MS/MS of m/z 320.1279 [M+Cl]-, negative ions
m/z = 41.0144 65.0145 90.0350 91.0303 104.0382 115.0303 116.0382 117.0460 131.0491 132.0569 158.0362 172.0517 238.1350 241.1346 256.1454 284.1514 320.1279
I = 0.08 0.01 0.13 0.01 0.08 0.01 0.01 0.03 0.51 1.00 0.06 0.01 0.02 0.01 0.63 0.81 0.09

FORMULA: C15H19N5O
PRECURSOR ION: C15H19ClN5O-
FRAGMENTS: 284.1514 C15H18N5O-; 90.0350 C6H4N-
SMILES: O=C(CC1CCCCC1)Nc1cccc(-n2cnnn2)c1
NAME: 2-CYCLOHEXYL-N-[3-(1H-1,2,3,4-TETRAAZOL-1-YL)PHENYL]ACETAMIDE
INSTRUMENT: Orbitrap ID-X, MSn scans merged into one pseudo-MS2
COLLISION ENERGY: NCE 15/20/40/60 merged
